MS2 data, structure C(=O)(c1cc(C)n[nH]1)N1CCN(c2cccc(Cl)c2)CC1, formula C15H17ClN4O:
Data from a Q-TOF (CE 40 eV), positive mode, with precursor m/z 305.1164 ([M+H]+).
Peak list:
-----
pk 108.056 3 C5H6N3+
pk 109.040 100 C5H5N2O+
pk 154.042 6 C8H9ClN+
pk 178.098 2 C9H12N3O+
pk 197.085 6 C10H14ClN2+
pk 262.074 2 C13H13ClN3O+
-----
